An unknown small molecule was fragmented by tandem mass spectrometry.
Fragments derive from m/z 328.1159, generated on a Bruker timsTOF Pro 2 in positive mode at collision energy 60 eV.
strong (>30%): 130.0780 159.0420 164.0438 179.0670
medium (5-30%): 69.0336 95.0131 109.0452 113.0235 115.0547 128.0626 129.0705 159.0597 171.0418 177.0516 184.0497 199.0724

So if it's [M+H]+, the molecule itself is 328.1159 - 1.0073 = 327.1086 Da.
Exam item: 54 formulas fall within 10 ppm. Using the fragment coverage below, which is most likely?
C16H16F3NO3 +1.2 ppm, 100%
C14H13N7O3 +1.9 ppm, 93%
C12H15F2N7S +2.6 ppm, 93%
C10H17F3N5O2P +4.4 ppm, 100%
C12H23FNO4PS +5.1 ppm, 93%
Result: C16H16F3NO3 (+1.2 ppm, RDBE 8). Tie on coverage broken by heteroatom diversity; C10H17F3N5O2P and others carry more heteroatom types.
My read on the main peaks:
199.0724 C11H10F3+, loss of C5H7NO3
179.0670 C11H9F2+, loss of C5H8FNO3
159.0597 C11H8F+, loss of C5H9F2NO3
159.0420 C8H6F3+, loss of C8H11NO3
130.0780 C10H10+, loss of C6H7F3NO3
109.0452 C7H6F+, loss of C9H11F2NO3
95.0131 C5H3O2+, loss of C11H14F3NO
Putative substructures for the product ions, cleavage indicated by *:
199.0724 *CCC(C*)c1cccc(C(F)(F)F)c1
159.0420 *C(*)c1cccc(C(F)(F)F)c1
95.0131 *C(=O)C1(C(*)=O)CC1
Pretty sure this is 1-{3-[3-(trifluoromethyl)phenyl]pyrrolidine-1-carbonyl}cyclopropane-1-carboxylic acid, C16H16F3NO3, SMILES O=C(O)C1(C(=O)N2CCC(c3cccc(C(F)(F)F)c3)C2)CC1.
Mirror-image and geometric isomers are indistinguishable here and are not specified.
